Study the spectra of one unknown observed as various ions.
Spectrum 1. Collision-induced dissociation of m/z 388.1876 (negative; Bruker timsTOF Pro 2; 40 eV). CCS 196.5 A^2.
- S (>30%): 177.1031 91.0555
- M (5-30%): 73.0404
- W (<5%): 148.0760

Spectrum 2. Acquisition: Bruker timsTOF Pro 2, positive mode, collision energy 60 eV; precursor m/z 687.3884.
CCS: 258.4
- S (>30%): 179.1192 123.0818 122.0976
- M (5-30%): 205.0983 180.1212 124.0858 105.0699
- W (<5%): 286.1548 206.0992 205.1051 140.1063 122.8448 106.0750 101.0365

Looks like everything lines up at 343.1894 from 388.1876 as [M+HCOO]-, 343.1906 from 687.3884 as [2M+H]+ neutral.
formula	C19H25N3O3
fragments	from the [2M+H]+ precursor, 205.0983 C11H13N2O2+; 179.1192 C10H15N2O+; 123.0818 C8H11O+; 122.0976 C8H12N+; 105.0699 C8H9+
name	2-({[1-(2,5-dimethylfuran-3-yl)ethyl]carbamoyl}amino)-N-(2-phenylethyl)acetamide
smiles	Cc1cc(C(C)NC(=O)NCC(=O)NCCc2ccccc2)c(C)o1
